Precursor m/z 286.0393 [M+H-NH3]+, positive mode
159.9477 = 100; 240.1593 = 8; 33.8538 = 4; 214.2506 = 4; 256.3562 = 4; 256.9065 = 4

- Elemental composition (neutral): C13H16Cl2N2O2
- Note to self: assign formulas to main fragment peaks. 159.9477 C6H2Cl2O+
- What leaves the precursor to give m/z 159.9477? C7H12NO
- Identify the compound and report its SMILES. COc1cc(Cl)c(Cl)cc1C(=O)N1CCCC(N)C1
- Which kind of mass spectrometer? Bruker timsTOF Pro 2
- Which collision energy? 60 eV
- CCS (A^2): 161.6
